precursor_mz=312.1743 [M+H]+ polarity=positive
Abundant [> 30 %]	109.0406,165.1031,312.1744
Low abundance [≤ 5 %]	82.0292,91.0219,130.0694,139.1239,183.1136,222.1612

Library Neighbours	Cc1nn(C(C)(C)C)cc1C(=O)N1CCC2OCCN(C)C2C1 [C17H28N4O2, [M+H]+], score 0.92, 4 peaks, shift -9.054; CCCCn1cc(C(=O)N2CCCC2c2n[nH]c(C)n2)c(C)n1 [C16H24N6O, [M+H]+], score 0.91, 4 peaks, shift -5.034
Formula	C15H25N3O2S
Groups	amide; pyrazole
Name	2,6-dimethyl-4-[5-methyl-1-(2-methylpropyl)-1H-pyrazole-4-carbonyl]-1lambda4-thiomorpholin-1-one
Smiles	Cc1c(C(=O)N2CC(C)S(=O)C(C)C2)cnn1CC(C)C
Instrument	Bruker timsTOF Pro 2
Collision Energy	stepped 20/40/60 eV
Ccs	174.2
